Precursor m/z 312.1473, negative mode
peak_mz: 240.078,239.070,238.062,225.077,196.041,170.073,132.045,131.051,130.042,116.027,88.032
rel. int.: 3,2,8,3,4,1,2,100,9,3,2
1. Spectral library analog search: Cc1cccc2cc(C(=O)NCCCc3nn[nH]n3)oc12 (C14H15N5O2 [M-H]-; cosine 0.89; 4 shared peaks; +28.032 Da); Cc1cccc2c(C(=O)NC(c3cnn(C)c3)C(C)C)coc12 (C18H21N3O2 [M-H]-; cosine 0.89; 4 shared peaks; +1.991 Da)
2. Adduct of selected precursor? [M-H]-
3. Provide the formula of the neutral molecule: C16H19N5O2
4. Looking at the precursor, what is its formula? C16H18N5O2-
5. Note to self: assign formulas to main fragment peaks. 131.051 C9H7O-
6. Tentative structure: CCN(CC(C)c1nn[nH]n1)C(=O)c1cc2cccc(C)c2o1
7. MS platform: Bruker timsTOF Pro 2
8. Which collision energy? 60 eV
9. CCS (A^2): 180.1
